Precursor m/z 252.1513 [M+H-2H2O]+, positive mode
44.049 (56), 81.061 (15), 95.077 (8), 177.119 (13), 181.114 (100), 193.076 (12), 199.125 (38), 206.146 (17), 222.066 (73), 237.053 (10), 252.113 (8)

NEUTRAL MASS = 287.1653
FORMULA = C11H22BN3O5
FRAGMENTS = 206.146 C10H17BN3O+; 199.125 C8H16BN2O3+; 181.114 C8H14BN2O2+; 177.119 C9H14BN2O+; 44.049 C2H6N+
SMILES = CC(N)C(=O)N1CC(CCCB(O)O)C(N)(C(=O)O)C1
NAME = Numidargistat
INSTRUMENT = Orbitrap ID-X
COLLISION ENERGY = NCE 45
